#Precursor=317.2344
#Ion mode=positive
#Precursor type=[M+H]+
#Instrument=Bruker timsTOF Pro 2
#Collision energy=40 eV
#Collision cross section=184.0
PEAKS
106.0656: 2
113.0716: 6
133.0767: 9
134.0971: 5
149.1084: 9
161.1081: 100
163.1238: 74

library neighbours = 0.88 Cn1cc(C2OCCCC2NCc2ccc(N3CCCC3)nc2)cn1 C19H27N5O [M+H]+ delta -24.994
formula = C18H28N4O
precursor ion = C18H29N4O+
groups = lactam; tertiary amine; pyridine; piperazine; pyrrolidine
smiles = CC(C)CC1C(=O)NCCN1Cc1ccc(N2CCCC2)nc1
